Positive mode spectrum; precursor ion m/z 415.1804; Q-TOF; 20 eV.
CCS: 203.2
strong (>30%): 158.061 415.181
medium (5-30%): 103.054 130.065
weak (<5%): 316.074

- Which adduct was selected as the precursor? [M+H]+
- Possible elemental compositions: C21H26N4O3S (+1.4 ppm), C17H30F3N2O2PS (+3.3 ppm), C10H26ClF3N8O4 (+3.3 ppm), C20H28ClF5O (-4.3 ppm); 138 CHNOPSFCl formulas within 10 ppm
- What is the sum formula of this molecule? C21H26N4O3S
- Translate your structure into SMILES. Cc1nn(Cc2coc(-c3ccccc3)n2)c(C)c1S(=O)(=O)N1CCC(C)CC1
